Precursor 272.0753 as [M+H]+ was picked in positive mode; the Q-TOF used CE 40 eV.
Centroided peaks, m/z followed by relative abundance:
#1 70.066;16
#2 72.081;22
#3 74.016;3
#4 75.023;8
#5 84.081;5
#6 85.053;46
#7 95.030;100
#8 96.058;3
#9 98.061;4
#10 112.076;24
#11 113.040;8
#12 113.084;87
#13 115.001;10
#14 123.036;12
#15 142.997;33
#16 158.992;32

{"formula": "C12H14FNO3S", "smiles": "O=C(CS(=O)(=O)c1ccc(F)cc1)N1CCCC1"}
